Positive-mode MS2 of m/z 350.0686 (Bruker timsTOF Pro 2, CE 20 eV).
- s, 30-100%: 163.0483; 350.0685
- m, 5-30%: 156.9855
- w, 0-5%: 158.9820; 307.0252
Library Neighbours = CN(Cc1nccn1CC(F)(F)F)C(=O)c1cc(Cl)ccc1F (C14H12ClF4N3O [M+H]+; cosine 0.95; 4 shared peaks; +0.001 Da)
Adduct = [M+H]+
Neutral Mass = 349.0605
Formula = C14H12ClF4N3O
Precursor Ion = C14H13ClF4N3O+
Smiles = n1ccn(CC(F)(F)F)c1CN(C)C(=O)c1ccc(Cl)cc1F
Name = 4-chloro-2-fluoro-N-methyl-N-{[1-(2,2,2-trifluoroethyl)-1H-imidazol-2-yl]methyl}benzamide
